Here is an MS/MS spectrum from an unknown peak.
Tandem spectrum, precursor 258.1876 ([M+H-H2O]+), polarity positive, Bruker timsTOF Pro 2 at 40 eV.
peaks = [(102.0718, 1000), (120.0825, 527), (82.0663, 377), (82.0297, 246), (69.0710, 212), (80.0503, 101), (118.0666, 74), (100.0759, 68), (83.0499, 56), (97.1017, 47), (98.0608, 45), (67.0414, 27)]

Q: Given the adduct [M+H-H2O]+, what is the neutral mass? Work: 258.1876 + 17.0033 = 275.1909 Da.
10 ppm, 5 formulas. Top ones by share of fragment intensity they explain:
C14H29NO2S -3.7 ppm, 61%
C14H26FNO3 +4.4 ppm, 100%
C17H25NO2 +8.6 ppm, 64%
m/z 102.0718 -> C5H9FN+ (from C14H26FNO3); no match within C17H25NO2.
Taking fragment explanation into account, C14H26FNO3 ranks highest (+4.4 ppm; RDBE 2).
Given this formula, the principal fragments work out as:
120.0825 C5H11FNO+, loss of C9H14O
118.0666 C5H9FNO+, loss of C9H16O
102.0718 C5H9FN+, loss of C9H16O2
100.0759 C5H10NO+, loss of C9H15FO
98.0608 C5H8NO+, loss of C9H17FO
97.1017 C7H13+, loss of C7H12FNO2
83.0499 C5H7O+, loss of C9H18FNO
82.0663 C5H8N+, loss of C9H17FO2
69.0710 C5H9+, loss of C9H16FNO2
Substructures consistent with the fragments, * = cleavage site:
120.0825 *N1CC(F)CC1CO
118.0666 *N1CC(F)CC1CO
102.0718 *CC1CC(F)CN1*
100.0759 *C1CC(CO)N(*)C1
These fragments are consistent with 1-[(2S,4S)-4-fluoro-2-(hydroxymethyl)pyrrolidin-1-yl]-3-hydroxy-3-propylhexan-1-one, C14H26FNO3 (CCCC(O)(CCC)CC(=O)N1CC(F)CC1CO).
